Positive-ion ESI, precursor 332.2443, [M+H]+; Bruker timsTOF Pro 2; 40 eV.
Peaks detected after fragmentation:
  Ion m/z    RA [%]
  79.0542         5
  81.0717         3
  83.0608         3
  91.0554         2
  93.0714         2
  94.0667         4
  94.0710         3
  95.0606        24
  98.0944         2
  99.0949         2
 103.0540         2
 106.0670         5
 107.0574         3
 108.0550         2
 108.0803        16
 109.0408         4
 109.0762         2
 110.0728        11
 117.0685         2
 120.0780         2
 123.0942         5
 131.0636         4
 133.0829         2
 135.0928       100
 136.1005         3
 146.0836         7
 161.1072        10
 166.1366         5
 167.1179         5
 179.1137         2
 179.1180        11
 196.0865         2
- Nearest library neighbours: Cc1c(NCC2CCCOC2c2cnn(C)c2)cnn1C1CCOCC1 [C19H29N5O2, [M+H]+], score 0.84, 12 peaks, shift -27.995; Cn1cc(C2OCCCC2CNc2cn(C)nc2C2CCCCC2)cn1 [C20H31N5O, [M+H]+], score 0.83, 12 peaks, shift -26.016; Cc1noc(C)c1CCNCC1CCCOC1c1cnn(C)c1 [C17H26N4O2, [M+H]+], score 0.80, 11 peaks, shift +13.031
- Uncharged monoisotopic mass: 331.2372
- Deduce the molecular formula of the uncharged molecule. C18H29N5O
- Fragment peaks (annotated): 179.1180 C10H15N2O+; 135.0928 C8H11N2+; 110.0728 C5H8N3+; 108.0803 C7H10N+; 95.0606 C5H7N2+
- Annotated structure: Cc1c(NCC2CCCOC2c2cnn(C)c2)cnn1CC(C)C
